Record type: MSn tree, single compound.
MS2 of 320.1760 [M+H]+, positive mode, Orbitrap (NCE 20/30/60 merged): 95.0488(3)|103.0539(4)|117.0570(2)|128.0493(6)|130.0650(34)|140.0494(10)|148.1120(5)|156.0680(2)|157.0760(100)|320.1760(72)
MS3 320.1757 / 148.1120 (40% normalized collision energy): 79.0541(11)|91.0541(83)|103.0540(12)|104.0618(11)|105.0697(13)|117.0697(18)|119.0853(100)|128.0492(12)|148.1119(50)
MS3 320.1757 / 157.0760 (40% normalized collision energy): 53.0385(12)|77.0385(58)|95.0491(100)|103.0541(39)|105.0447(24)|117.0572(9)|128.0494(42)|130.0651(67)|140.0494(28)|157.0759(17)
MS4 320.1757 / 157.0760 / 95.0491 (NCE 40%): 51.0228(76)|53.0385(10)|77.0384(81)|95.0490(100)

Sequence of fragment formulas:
C20H22N3O+, minus C10H8N2O gives C10H14N+
C20H22N3O+, minus C10H13NO gives C10H9N2+
Formula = C20H21N3O
Smiles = c1(C)cc(C)cc(C)c1NC(=O)Cn1ccc(-c2ccccc2)n1
